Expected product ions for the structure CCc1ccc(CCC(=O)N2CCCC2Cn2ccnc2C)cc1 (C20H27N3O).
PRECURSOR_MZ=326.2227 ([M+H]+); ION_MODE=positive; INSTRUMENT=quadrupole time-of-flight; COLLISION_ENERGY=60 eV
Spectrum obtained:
tall, above 30% of base peak	119.086 [C9H11+] 91.055 [C7H7+]
medium, 5-30%	117.071 [C9H9+] 84.081 [C5H10N+] 104.063 [C8H8+] 103.055 [C8H7+]
short, below 5%	77.040 [C6H5+] 79.055 [C6H7+] 115.055 [C9H7+] 93.071 [C7H9+] 244.171 [C16H22NO+]
Collision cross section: 171.7
